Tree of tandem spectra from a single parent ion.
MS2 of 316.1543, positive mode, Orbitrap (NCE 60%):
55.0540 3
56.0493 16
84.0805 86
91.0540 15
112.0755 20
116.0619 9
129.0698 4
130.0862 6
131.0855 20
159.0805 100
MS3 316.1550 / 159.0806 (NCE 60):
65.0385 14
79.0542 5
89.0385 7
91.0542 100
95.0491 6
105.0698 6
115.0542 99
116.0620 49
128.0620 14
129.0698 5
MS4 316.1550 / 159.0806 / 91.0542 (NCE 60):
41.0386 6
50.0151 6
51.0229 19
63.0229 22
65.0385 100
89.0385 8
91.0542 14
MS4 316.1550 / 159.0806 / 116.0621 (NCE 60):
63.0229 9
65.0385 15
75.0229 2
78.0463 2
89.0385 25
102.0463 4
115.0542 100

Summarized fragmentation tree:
C18H22NO4+, minus C7H11NO3 gives C11H11O+, minus C2H3O gives C9H8+
- Which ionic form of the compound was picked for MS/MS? [M+H]+
- Best-fit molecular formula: C18H21NO4
- Can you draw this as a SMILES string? c1(C)ccc2c(CC(=O)N3CCCC(C(=O)O)C3)coc2c1C
